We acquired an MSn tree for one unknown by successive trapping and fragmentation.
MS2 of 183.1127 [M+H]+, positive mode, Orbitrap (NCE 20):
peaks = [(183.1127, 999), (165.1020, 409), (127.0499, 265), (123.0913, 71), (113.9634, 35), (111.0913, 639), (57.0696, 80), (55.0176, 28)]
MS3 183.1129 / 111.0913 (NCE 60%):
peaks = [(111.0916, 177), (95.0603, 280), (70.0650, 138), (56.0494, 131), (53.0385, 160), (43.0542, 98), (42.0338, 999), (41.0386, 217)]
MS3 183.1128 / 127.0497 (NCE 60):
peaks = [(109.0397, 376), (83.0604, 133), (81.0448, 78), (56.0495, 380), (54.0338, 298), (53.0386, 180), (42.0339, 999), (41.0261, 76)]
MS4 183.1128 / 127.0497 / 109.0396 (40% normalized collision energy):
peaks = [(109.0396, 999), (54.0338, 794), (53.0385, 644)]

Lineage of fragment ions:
C9H15N2O2+, minus C3H4O2 gives C6H11N2+
C9H15N2O2+, minus C4H8 gives C5H7N2O2+, minus H2O gives C5H5N2O+
Formula: C9H14N2O2
Smiles: Cc1nn(CCC(=O)O)c(C)c1C
Name: 3-(3,4,5-trimethyl-1H-pyrazol-1-yl)propanoic acid
